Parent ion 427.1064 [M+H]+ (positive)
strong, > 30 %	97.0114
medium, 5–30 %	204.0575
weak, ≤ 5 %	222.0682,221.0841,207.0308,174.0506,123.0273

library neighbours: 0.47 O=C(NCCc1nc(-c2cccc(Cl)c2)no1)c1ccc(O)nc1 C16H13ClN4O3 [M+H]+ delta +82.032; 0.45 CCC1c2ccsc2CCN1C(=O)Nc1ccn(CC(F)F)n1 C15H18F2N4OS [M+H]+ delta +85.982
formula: C21H19FN4OS2
fragments: 221.0841 C10H10FN4O+, 204.0575 C10H7FN3O+
groups: amide, benzene ring, thiophene, aryl fluoride
smiles: Cc1nc(C(=O)N(CCc2cccs2)Cc2cccs2)nn1-c1ccc(F)cc1
instrument: Bruker timsTOF Pro 2
collision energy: 40 eV
ccs: 196.0
